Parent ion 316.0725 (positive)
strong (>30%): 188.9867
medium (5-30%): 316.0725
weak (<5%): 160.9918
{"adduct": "[M+H]+", "candidate_formulas": "C12H15Cl2N5O (-0.5 ppm), C15H10FN3O4 (-1.0 ppm), C10H11ClFN7O2 (+1.7 ppm), C16H14NO4P (-2.6 ppm), C10H13N5O5S (+4.7 ppm); 32 CHNOPSFCl formulas within 5 ppm", "formula": "C12H15Cl2N5O", "fragments": "188.9867 C8H7Cl2O+", "groups": "methoxy; benzene ring; aryl chloride", "smiles": "CCCn1nnc(NCc2cc(Cl)cc(Cl)c2OC)n1", "instrument": "Orbitrap ID-X", "collision_energy": "NCE 20%"}
